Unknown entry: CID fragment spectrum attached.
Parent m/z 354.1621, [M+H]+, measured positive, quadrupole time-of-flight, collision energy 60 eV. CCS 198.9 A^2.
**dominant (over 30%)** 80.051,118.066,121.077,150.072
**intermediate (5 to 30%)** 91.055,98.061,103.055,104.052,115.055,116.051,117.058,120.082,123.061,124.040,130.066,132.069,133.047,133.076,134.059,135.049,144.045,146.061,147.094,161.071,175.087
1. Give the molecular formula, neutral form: C20H20FN3O2
2. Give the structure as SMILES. CN1C(=O)CC(C(=O)Nc2ccc(F)c(C3CC3)c2)C1c1cccnc1
